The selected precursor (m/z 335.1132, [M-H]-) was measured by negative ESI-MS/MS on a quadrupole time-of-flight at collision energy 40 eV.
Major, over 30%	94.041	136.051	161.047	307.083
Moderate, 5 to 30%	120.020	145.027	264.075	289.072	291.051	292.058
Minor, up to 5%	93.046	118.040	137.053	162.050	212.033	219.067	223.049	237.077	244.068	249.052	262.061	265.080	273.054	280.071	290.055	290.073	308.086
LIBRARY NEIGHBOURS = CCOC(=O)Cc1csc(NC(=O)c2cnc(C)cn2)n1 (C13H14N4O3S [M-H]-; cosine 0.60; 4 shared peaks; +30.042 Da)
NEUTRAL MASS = 336.1198
CANDIDATE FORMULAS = C10H23ClF2N4O2S (+1.9 ppm), C16H15F3N4O (+2.0 ppm), C13H25ClF3O2P (-8.3 ppm); 67 CHNOPSFCl formulas within 10 ppm
FORMULA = C16H15F3N4O
FRAGMENTS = 307.083 C14H10F3N4O-; 291.051 C13H6F3N4O-; 289.072 C14H8F3N4-; 161.047 C7H5N4O-; 94.041 C4H4N3-
NEUTRAL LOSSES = C2H4 (ethylene) to 307.083
SMILES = Nc1ncncc1C(=O)NC1(c2cccc(C(F)(F)F)c2)CCC1
